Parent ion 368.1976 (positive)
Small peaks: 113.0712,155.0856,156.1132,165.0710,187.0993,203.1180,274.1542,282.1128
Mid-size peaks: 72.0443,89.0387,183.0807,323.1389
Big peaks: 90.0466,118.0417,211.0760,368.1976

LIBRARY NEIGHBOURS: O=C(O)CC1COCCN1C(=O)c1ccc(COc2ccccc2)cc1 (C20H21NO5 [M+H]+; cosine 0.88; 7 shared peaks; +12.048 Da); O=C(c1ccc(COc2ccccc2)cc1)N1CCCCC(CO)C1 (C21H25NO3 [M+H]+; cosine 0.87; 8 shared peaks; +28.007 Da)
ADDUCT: [M+H]+
NEUTRAL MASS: 367.1896
CANDIDATE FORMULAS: C21H25N3O3 (+2.0 ppm), C18H26F5NO (-8.5 ppm), C19H24F3N3O (+8.7 ppm); 49 CHNOPSFCl formulas within 10 ppm
FORMULA: C21H25N3O3
FRAGMENTS: 323.1389 C19H19N2O3+; 211.0760 C14H11O2+; 203.1180 C12H15N2O+; 183.0807 C13H11O+; 155.0856 C12H11+; 90.0466 C7H6+; 89.0387 C7H5+; 72.0443 C3H6NO+
NAME: N,N-dimethyl-4-[4-(phenoxymethyl)benzoyl]piperazine-1-carboxamide
SMILES: CN(C)C(=O)N1CCN(C(=O)c2ccc(COc3ccccc3)cc2)CC1
INSTRUMENT: Bruker timsTOF Pro 2
COLLISION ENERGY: 20/40/60 eV combined
CCS: 194.1
